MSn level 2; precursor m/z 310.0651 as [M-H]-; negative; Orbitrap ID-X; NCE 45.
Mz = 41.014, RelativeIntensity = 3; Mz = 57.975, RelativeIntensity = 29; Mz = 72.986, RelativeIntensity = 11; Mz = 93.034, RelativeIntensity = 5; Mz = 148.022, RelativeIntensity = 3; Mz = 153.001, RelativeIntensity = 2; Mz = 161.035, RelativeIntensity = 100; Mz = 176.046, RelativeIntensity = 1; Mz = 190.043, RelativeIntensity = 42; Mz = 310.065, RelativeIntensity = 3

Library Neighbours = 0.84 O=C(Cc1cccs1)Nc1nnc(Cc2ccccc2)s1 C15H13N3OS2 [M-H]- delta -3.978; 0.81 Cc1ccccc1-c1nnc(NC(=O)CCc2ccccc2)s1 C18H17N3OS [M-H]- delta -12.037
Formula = C16H13N3O2S
Precursor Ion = C16H12N3O2S-
Fragments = 190.043 C9H8N3S-, 93.034 C6H5O-
Smiles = O=C(Nc1nnc(Cc2ccccc2)s1)c1ccccc1O
